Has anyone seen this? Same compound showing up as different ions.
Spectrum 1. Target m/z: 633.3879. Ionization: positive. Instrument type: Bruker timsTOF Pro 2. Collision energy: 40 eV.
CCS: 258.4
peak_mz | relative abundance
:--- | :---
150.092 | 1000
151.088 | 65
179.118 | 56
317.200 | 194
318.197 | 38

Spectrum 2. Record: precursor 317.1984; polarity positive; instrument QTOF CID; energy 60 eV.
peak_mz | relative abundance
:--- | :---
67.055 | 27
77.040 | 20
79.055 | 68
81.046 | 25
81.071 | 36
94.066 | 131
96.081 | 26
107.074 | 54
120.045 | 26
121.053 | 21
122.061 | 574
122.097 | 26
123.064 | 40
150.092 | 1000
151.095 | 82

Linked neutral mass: 316.1903 from 633.3879 as [2M+H]+; 316.1911 from 317.1984 as [M+H]+
1. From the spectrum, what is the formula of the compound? C17H24N4O2
2. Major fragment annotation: from the [2M+H]+ precursor, 179.118 C10H15N2O+; 151.088 C8H11N2O+; 150.092 C9H12NO+
3. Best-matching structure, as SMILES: c1(C(=O)NCC2CCOC2c2cn[nH]c2)cc(C)n(CC)c1C
